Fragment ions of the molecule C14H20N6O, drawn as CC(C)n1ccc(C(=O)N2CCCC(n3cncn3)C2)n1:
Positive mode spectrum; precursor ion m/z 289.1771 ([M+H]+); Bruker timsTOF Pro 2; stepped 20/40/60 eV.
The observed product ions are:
+++, > 30 %: 95.025 [C4H3N2O+] 137.072 [C7H9N2O+] 220.145 [C12H18N3O+] | ++, 5–30 %: 289.178 [C14H21N6O+] | +, ≤ 5 %: 84.082 [C5H10N+] 166.098 [C8H12N3O+] 178.098 [C9H12N3O+]
CCS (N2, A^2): 169.4
